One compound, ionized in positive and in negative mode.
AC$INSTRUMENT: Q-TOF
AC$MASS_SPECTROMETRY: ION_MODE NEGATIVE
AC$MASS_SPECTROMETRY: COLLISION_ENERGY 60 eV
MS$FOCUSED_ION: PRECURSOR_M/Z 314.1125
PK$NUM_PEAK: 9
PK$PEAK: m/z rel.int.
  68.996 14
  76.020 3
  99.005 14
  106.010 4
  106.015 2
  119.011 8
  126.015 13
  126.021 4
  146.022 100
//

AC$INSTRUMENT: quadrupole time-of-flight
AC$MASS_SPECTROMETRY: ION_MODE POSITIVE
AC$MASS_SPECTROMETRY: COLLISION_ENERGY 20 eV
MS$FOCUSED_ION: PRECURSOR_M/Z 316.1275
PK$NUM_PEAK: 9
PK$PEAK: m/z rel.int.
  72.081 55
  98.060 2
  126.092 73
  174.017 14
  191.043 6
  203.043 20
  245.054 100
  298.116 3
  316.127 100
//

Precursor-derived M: 315.1198 from 314.1125 as [M-H]-; 315.1202 from 316.1275 as [M+H]+.
So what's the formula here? C14H16F3N3O2
Identify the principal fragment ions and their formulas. from the [M-H]- precursor, 146.022 C6H3F3N-, 126.015 C6H2F2N-, 106.010 C6HFN-, 68.996 CF3-
Suggested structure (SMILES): O=C(NCCC(=O)N1CCCC1)c1cnccc1C(F)(F)F
